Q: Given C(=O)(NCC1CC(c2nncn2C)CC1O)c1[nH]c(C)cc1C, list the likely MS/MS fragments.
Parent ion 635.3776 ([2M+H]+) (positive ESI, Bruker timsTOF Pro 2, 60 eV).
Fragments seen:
strong (>30%): 122.060 [C7H8NO+] 179.129 [C9H15N4+] 197.141 [C9H17N4O+]
medium (5-30%): 81.058 [C5H7N+] 96.082 [C6H10N+] 150.106 162.104 [C9H12N3+]
CCS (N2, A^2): 237.3
